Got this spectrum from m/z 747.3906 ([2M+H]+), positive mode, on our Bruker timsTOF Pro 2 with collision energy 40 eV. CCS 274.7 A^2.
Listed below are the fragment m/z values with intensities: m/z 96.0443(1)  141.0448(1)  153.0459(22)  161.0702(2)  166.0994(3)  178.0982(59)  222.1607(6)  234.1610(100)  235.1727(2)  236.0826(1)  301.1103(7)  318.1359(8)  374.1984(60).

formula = C19H24FN5O2
smiles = Cn1cc(C2C(CNC(=O)c3ncccc3F)CC(=O)N2C(C)(C)C)cn1
